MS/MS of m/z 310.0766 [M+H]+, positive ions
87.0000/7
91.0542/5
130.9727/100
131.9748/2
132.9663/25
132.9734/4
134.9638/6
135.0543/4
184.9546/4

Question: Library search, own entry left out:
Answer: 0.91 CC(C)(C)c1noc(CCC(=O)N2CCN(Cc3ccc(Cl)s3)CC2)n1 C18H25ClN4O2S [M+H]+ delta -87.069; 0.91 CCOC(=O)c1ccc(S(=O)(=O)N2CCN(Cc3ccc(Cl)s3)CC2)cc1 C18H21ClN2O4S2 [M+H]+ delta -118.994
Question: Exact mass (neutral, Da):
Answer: 309.0703
Question: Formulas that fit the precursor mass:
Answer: C13H18Cl2FNO2 (-1.7 ppm), C14H16ClN3OS (-3.0 ppm), C11H17ClFN3O2S (-6.7 ppm); 58 CHNOPSFCl formulas within 10 ppm
Question: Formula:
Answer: C14H16ClN3OS
Question: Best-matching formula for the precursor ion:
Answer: C14H17ClN3OS+
Question: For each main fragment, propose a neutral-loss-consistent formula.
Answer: 135.0543 C7H7N2O+, 130.9727 C5H4ClS+
Question: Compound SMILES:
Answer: CCN(Cc1ccc(Cl)s1)C(=O)c1cc(C2CC2)[nH]n1
Question: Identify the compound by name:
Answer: N-[(5-chlorothiophen-2-yl)methyl]-5-cyclopropyl-N-ethyl-1H-pyrazole-3-carboxamide
Question: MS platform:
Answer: Bruker timsTOF Pro 2
Question: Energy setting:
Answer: 60 eV
Question: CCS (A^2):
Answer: 253.9
